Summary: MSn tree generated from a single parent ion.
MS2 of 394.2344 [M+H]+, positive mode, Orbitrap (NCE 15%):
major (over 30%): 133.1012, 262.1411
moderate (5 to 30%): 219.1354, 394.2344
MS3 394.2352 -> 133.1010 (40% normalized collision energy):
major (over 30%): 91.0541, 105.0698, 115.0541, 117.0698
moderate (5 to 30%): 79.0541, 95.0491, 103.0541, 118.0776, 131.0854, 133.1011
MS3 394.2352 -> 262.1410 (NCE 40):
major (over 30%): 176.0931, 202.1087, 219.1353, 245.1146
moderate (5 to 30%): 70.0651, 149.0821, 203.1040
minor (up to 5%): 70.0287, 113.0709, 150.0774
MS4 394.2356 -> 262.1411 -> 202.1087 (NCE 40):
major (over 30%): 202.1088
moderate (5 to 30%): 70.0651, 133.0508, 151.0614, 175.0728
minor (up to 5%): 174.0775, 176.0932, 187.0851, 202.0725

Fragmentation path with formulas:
C21H28N7O+ -(C11H15N7O)-> C10H13+
C21H28N7O+ -(C10H12)-> C11H16N7O+ -(CH4N2O)-> C10H12N5+
Q: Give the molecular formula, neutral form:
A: C21H27N7O
Q: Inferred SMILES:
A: Cc1cc(C)cc(C(C)NC(=O)N2CCN(c3ncnc4c3cnn4C)CC2)c1
Q: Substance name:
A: N-[1-(3,5-dimethylphenyl)ethyl]-4-{1-methyl-1H-pyrazolo[3,4-d]pyrimidin-4-yl}piperazine-1-carboxamide
